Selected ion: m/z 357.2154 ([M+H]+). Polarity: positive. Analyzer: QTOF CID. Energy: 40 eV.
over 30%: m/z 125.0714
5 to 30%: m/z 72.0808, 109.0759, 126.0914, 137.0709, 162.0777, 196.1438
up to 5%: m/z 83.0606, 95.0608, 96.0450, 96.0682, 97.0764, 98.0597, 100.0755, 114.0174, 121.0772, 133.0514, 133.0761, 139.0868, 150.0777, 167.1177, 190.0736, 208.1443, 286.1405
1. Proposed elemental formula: C17H24N8O
2. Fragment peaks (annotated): 286.1405 C13H16N7O+; 196.1438 C10H18N3O+; 162.0777 C7H8N5+; 137.0709 C7H9N2O+; 126.0914 C7H12NO+; 125.0714 C6H9N2O+; 109.0759 C6H9N2+; 72.0808 C4H10N+
3. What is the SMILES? Cn1ncc2c(NCC3OCCN(CC)C3c3cncn3C)ncnc21
